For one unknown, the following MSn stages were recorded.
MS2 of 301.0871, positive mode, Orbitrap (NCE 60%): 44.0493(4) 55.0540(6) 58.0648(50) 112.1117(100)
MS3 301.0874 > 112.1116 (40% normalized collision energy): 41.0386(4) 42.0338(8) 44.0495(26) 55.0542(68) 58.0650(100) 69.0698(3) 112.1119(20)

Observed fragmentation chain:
C14H19Cl2N2O+ -(C7H5Cl2NO)-> C7H14N+
Adduct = [M+H]+
Formula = C14H18Cl2N2O
Name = 2-(1-azepanyl)-N-(3,5-dichlorophenyl)acetamide
Smiles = O=C(CN1CCCCCC1)Nc1cc(Cl)cc(Cl)c1
